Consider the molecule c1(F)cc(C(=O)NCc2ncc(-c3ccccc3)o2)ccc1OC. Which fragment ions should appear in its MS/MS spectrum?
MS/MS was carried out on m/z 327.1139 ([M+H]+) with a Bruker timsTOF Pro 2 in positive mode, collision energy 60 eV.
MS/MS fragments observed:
#1 153.035 ... 100 [C8H6FO2+]
#2 125.040 ... 58 [C7H6FO+]
#3 123.035 ... 3
#4 110.017 ... 59 [C6H3FO+]
#5 105.034 ... 9 [C7H5O+]
#6 103.054 ... 37
#7 97.045 ... 16 [C6H6F+]
#8 95.030 ... 99 [C6H4F+]
#9 92.026 ... 2 [C6H4O+]
#10 82.022 ... 9 [C5H3F+]
#11 77.039 ... 51 [C6H5+]
#12 75.023 ... 15 [C6H3+]
#13 74.015 ... 7 [C6H2+]
